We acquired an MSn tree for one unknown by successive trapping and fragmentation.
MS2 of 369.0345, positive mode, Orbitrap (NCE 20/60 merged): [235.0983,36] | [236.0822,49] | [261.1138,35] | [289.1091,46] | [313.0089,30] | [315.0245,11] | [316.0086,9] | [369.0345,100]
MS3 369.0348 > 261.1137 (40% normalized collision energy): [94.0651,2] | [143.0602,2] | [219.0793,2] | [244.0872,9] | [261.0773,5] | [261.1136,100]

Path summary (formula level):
C17H14BrN4O+ -(CHBrO)-> C16H13N4+
Q: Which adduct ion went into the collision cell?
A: [M+H]+
Q: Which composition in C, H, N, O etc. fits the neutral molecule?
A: C17H13BrN4O
Q: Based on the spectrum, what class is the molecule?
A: Diazanaphthalenes / Benzodiazines
Q: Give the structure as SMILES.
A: N(c1cccc(Br)c1)c1ncnc2ccc(NC(=O)C=C)cc12
